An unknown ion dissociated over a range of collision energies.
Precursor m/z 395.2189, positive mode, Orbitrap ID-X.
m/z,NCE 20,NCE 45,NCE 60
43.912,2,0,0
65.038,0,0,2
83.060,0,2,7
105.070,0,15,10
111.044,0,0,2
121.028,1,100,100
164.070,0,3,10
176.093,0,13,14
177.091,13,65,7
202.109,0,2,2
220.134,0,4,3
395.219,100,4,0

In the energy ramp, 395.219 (C21H27N6O2+) starts as the base peak and 121.028 (C7H5O2+) ends as it.
adduct	[M+H]+
fragments	177.091 C11H13O2+, 176.093 C8H10N5+, 121.028 C7H5O2+, 105.070 C8H9+
formula	C21H26N6O2
smiles	CCCCOc1ccc(C(=O)NCCNc2cc(-n3ccnc3C)ncn2)cc1
